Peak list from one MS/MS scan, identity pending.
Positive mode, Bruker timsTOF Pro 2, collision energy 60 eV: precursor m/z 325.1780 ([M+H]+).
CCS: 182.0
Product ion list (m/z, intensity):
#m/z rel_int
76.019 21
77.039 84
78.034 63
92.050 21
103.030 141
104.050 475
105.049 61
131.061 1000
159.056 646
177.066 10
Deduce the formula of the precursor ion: C17H21N6O+
Formula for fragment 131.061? C8H7N2+
What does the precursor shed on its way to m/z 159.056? C8H14N4
State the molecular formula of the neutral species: C17H20N6O
Anyone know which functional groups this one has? amide; pyridine; imidazole
Any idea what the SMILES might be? n1nc2n(c1C(C)C)CCN(C(=O)c1cn3c(C)cccc3n1)C2
